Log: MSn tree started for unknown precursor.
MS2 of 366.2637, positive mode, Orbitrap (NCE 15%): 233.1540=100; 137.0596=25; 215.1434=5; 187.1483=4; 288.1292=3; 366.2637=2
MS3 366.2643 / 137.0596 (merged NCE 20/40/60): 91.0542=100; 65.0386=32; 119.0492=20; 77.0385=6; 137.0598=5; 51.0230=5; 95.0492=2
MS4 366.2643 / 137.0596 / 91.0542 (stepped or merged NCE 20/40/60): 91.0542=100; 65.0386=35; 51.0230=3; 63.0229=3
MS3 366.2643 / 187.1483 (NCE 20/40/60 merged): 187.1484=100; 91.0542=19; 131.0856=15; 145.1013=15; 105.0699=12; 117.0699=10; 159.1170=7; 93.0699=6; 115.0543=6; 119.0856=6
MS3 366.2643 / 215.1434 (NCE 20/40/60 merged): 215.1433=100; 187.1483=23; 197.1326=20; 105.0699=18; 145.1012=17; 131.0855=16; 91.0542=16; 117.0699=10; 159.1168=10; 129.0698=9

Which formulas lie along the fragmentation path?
C21H36NO4+, minus C13H27NO2 gives C8H9O2+, minus CH2O2 gives C7H7+
C21H36NO4+, minus C7H17NO4 gives C14H19+
C21H36NO4+, minus C6H17NO3 gives C15H19O+
Adduct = [M+NH4]+
Formula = C21H32O4
Class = Lipids and lipid-like molecules > Prenol lipids > Sesquiterpenoids
Smiles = C=C(C(=O)O)C1CC(OC(=O)CC(C)CC)C2(C)CCCC(=C)C2C1
